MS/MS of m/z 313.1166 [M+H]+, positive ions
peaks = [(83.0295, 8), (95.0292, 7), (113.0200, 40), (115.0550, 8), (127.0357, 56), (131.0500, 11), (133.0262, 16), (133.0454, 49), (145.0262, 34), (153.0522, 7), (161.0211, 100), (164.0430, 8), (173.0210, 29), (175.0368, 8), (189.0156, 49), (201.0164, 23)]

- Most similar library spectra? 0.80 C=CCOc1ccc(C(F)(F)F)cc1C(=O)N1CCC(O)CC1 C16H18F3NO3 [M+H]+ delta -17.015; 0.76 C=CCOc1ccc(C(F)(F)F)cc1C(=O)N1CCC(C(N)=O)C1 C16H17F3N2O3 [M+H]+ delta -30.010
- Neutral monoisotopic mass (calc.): 312.1086
- Possible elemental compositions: C8H15F3N8S (+0.2 ppm), C15H15F3N2O2 (+2.4 ppm), C9H20N4O6S (-3.3 ppm), C12H16N4O6 (+7.5 ppm); 52 CHNOPSFCl formulas within 10 ppm
- What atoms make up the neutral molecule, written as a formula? C15H15F3N2O2
- Formula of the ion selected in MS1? C15H16F3N2O2+
- SMILES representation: C=CCOc1ccc(C(F)(F)F)cc1C(=O)NCC(C)C#N
- Instrument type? Bruker timsTOF Pro 2
- Collision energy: 60 eV
- CCS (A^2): 168.9
